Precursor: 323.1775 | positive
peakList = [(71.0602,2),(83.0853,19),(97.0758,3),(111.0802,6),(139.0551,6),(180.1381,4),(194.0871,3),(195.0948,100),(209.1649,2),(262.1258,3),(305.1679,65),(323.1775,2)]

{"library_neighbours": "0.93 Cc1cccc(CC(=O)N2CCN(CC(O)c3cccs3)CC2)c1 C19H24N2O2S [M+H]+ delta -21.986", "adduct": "[M+H]+", "formula": "C17H26N2O2S", "fragments": "305.1679 C17H25N2OS+; 195.0948 C10H15N2S+; 180.1381 C11H18NO+; 111.0802 C7H11O+; 83.0853 C6H11+", "smiles": "O=C(CC1CCCC1)N1CCN(CC(O)c2cccs2)CC1", "instrument": "Orbitrap ID-X", "collision_energy": "30% (normalized)"}
